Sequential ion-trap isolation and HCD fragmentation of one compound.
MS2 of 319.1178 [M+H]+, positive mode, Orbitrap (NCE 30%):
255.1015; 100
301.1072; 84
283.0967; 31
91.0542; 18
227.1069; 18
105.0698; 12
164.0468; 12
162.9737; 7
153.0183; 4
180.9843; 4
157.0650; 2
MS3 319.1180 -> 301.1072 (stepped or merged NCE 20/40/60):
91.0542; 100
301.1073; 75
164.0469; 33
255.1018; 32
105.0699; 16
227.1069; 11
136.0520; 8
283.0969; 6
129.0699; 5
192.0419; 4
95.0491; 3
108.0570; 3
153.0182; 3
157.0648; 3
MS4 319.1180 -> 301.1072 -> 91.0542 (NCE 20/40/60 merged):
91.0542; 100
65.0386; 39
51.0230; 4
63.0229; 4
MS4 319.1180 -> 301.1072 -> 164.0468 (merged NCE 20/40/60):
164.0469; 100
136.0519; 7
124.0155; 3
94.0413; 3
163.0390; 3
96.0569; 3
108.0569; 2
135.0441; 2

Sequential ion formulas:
C17H19O6+ -(H2O)-> C17H17O5+ -(C10H10O5)-> C7H7+
C17H19O6+ -(H2O)-> C17H17O5+ -(C8H9O2)-> C9H8O3+
1. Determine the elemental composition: C17H18O6
2. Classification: Organoheterocyclic compounds > Pyrans > Pyranones and derivatives
3. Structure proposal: c1cccc(CCc2cc(=O)c3c(o2)C(O)C(O)C(O)C3O)c1
4. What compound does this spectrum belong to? Agarotetrol
5. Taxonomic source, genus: Aquilaria
